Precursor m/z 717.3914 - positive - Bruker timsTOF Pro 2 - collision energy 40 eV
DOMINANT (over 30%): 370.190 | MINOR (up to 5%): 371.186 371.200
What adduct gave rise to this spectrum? [2M+Na]+. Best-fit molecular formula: C19H26FN3O2.
